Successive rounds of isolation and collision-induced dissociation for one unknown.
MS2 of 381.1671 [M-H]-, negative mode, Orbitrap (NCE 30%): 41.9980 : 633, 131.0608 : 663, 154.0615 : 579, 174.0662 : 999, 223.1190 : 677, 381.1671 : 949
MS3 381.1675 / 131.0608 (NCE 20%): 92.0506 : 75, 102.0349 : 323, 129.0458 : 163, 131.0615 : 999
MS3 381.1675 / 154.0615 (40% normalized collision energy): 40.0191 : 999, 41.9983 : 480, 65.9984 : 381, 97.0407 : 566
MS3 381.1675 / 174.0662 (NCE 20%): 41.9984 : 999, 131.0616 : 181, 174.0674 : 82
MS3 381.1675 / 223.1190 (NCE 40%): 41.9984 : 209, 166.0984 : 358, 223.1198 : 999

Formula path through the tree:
C19H21N6O3-, minus C11H14N4O3 gives C8H7N2-
C19H21N6O3-, minus C13H13N3O gives C6H8N3O2-
C19H21N6O3-, minus C10H13N3O2 gives C9H8N3O-
C19H21N6O3-, minus C9H6N2O gives C10H15N4O2-
- What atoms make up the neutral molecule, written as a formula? C19H22N6O3
- Suggested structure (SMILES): Cn1c(N2CCC(NC(=O)Cn3cnc4ccccc43)C2)cc(=O)n(C)c1=O
